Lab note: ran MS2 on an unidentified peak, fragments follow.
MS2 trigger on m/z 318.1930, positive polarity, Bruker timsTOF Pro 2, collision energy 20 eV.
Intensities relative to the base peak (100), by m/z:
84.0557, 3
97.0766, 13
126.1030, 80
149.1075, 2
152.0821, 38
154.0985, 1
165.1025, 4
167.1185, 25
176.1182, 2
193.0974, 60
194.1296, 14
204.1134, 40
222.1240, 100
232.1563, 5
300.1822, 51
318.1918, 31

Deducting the [M+H]+ adduct from the precursor gives 318.1930 - 1.0073 = 317.1857 Da.
Formula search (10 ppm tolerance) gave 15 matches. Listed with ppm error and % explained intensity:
C16H23N5O2 +1.7 ppm, 100%
C13H24FN5O3 -1.9 ppm, 54%
C11H24ClN9 +4.4 ppm, 87%
C14H22F3N5 +9.4 ppm, 73%
With C16H23N5O2, the peak at m/z 300.1822 becomes C16H22N5O+; with C11H24ClN9 it stays unassigned.
Fragment-based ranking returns C16H23N5O2; error = +1.7 ppm, RDBE = 8.
Given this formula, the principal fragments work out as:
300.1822 C16H22N5O+, loss of water (H2O)
222.1240 C11H16N3O2+, loss of C5H8N2
204.1134 C11H14N3O+, loss of C5H10N2O
194.1296 C10H16N3O+, loss of C6H8N2O
193.0974 C10H13N2O2+, loss of C6H11N3
167.1185 C9H15N2O+, loss of C7H9N3O
152.0821 C7H10N3O+, loss of C9H14N2O
126.1030 C6H12N3+, loss of C10H12N2O2
97.0766 C5H9N2+, loss of C11H15N3O2
Substructure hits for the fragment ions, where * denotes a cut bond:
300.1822 *CCC(C(=O)Nc1cc(C(C)C)n[nH]1)C(*)c1cnn(C)c1C
222.1240 *C1OCCC1C(=O)Nc1cc(C(C)C)n[nH]1
194.1296 *CCC(*)C(=O)Nc1cc(C(C)C)n[nH]1
193.0974 *C(=O)C1CCOC1c1cnn(C)c1C
The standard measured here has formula C16H23N5O2 and structure Cc1c(C2OCCC2C(=O)Nc2cc(C(C)C)n[nH]2)cnn1C.
